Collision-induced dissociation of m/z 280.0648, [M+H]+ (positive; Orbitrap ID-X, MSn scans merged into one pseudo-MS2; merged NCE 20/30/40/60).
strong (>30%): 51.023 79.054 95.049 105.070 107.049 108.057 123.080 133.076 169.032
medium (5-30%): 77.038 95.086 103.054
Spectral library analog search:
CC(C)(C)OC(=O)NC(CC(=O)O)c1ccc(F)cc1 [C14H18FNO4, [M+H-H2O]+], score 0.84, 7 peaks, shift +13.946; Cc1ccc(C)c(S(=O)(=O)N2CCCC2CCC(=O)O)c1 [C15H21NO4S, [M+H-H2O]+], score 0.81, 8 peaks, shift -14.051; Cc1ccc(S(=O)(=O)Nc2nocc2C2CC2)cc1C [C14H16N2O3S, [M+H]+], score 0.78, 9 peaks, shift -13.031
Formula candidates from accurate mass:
C8H16F3NO2S2 (+0.2 ppm), C11H7F2N5O2 (+2.7 ppm), C13H13NO4S (+3.6 ppm), C10H12ClF2N3O2 (-3.9 ppm); 16 CHNOPSFCl formulas within 5 ppm
Molecular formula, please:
C13H13NO4S
Fragment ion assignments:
169.032 C8H9O2S+; 105.070 C8H9+; 103.054 C8H7+; 77.038 C6H5+; 51.023 C4H3+
Functional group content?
amide, sulfonamide, benzene ring, furan
Elucidated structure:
Cc1ccc(S(=O)(=O)NC(=O)c2ccco2)cc1C
